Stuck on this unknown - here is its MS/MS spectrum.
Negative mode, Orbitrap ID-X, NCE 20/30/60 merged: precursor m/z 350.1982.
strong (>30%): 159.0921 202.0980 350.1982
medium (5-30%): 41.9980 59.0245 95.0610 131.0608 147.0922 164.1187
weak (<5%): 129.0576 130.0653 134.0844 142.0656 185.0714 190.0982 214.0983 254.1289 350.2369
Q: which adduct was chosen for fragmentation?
[M-H]-
Formula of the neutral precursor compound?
C20H25N5O
Proposed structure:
Cc1n[nH]c(C)c1C1CCCN1C(=O)NCCc1c[nH]c2ccccc12
